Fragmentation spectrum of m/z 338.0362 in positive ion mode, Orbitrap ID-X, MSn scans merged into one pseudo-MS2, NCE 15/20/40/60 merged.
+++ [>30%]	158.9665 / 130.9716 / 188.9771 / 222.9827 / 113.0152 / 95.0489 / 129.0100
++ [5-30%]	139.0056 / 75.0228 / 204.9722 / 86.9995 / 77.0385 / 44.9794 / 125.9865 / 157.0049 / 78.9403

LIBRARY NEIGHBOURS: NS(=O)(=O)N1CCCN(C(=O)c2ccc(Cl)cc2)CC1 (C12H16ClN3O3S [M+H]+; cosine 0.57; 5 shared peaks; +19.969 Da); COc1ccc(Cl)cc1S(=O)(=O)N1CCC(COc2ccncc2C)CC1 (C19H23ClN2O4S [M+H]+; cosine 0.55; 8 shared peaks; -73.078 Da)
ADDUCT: [M+H]+
NEUTRAL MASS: 337.0288
FORMULA: C14H12ClN3O3S
PRECURSOR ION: C14H13ClN3O3S+
SMILES: COc1ccc(Cl)cc1S(=O)(=O)n1nnc2cc(C)ccc21
